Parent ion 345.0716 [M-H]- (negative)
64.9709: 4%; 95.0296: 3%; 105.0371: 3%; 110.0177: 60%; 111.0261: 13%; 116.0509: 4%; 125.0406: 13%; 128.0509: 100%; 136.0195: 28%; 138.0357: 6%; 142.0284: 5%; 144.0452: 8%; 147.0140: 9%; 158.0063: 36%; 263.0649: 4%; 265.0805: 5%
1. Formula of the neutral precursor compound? C17H15FN2O3S
2. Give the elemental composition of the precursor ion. C17H14FN2O3S-
3. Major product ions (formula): 138.0357 C7H5FNO-; 128.0509 C9H6N-; 125.0406 C7H6FO-; 111.0261 C6H4FO-; 110.0177 C6H3FO-
4. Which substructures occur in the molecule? methoxy; sulfonamide; benzene ring; pyridine; aryl fluoride
5. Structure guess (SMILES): COc1cc(F)cc(CNS(=O)(=O)c2cnc3ccccc3c2)c1
6. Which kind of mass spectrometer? Bruker timsTOF Pro 2
7. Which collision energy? 60 eV
8. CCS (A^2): 177.7
